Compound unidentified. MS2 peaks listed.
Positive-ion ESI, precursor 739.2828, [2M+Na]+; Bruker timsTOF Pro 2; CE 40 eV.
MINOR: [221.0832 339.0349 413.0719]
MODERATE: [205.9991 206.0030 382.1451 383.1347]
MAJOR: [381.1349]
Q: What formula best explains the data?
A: C18H22N4O2S
Q: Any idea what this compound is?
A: 2-[(4-amino-6-oxo-1,6-dihydropyrimidin-2-yl)sulfanyl]-N-[1-(5,6,7,8-tetrahydronaphthalen-2-yl)ethyl]acetamide
Q: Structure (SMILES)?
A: CC(NC(=O)CSc1nc(N)cc(=O)[nH]1)c1ccc2c(c1)CCCC2
